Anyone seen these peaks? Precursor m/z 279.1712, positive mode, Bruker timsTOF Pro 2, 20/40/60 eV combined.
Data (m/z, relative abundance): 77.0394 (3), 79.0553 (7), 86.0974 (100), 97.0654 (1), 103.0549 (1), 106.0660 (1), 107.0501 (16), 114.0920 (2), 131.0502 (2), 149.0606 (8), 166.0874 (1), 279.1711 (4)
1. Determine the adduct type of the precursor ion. [M+H]+
2. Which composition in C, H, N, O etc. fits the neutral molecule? C15H22N2O3
3. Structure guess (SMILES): CCC(N)(CC)C(=O)NC(CC(=O)O)c1ccccc1
